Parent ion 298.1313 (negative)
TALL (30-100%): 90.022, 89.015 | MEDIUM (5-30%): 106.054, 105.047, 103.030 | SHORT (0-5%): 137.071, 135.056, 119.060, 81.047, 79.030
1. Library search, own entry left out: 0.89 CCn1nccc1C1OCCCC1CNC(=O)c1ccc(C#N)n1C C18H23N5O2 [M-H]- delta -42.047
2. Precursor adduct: [M-H]-
3. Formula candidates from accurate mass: C15H17N5O2 (+1.2 ppm), C12H23F2NO3S (+6.4 ppm), C8H22FN7S2 (+7.9 ppm); 24 CHNOPSFCl formulas within 10 ppm
4. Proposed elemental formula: C15H17N5O2
5. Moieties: amide, nitrile, pyrazole
6. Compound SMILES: Cn1c(C#N)ccc1C(=O)NCC1CCOC1c1cn[nH]c1
7. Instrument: Bruker timsTOF Pro 2
8. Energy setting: 60 eV
9. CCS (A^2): 172.6
